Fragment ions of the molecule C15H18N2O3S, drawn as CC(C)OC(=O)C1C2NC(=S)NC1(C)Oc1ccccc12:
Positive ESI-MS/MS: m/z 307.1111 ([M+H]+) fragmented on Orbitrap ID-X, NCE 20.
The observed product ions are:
large [> 30 %]: m/z 189.0543,231.1013,279.1043,307.1107
medium [5–30 %]: m/z 145.0644,188.0704,213.0686,265.0638
